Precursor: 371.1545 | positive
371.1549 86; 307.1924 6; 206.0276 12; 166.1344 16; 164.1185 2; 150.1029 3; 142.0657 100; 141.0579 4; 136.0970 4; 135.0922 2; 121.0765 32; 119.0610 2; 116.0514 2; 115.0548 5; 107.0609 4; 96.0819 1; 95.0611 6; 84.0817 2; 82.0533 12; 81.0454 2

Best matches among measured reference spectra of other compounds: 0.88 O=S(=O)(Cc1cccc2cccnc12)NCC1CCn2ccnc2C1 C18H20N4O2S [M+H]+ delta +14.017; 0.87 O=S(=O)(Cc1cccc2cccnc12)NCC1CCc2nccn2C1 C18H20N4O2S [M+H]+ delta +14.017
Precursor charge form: [M+H]+
Deduce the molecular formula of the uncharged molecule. C19H22N4O2S
Groups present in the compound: sulfonamide; benzene ring; pyridine; imidazole
Proposed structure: CN(CC1CCc2nccn2C1)S(=O)(=O)Cc1cccc2cccnc12
Any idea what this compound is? N-({5H,6H,7H,8H-imidazo[1,2-a]pyridin-6-yl}methyl)-N-methyl-1-(quinolin-8-yl)methanesulfonamide
MS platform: Bruker timsTOF Pro 2
Collision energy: stepped 20/40/60 eV
Collision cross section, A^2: 181.9
